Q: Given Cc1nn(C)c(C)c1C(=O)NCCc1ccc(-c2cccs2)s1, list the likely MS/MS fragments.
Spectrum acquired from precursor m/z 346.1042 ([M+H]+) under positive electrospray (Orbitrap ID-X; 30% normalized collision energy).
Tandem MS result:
111.092:9[C6H11N2+] 137.071:100[C7H9N2O+] 154.097:4[C7H12N3O+] 193.014:38[C10H9S2+] 346.104:10[C17H20N3OS2+]
